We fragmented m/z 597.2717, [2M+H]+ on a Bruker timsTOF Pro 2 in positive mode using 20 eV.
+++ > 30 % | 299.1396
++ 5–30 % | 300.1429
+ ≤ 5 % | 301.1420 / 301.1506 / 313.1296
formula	C17H18N2O3
precursor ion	C34H37N4O6+
fragments	299.1396 C17H19N2O3+
